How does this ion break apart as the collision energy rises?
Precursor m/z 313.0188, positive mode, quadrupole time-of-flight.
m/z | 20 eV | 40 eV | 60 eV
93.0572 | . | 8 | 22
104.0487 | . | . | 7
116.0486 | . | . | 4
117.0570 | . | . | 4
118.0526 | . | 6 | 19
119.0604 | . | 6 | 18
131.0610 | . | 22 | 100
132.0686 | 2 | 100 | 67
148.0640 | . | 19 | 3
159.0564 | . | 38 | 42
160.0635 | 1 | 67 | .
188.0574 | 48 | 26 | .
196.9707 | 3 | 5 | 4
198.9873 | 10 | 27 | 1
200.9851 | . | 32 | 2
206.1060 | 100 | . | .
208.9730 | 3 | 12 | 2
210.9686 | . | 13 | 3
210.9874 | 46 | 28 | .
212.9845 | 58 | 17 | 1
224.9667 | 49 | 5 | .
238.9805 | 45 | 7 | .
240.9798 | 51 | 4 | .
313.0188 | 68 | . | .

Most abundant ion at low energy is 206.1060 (C11H14N2O2+); at high energy it is 131.0610 (C8H7N2+).
1. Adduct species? [M+H]+
2. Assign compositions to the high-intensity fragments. 238.9805 C9H8BrN2O+, 224.9667 C8H6BrN2O+, 210.9874 C8H8BrN2+, 208.9730 C8H6BrN2+, 206.1060 C11H14N2O2+, 198.9873 C7H8BrN2+, 188.0574 C10H8N2O2+, 160.0635 C9H8N2O+
3. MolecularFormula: C12H13BrN2O3
4. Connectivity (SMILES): CCOCC(=O)N1CC(=O)Nc2cc(Br)ccc21
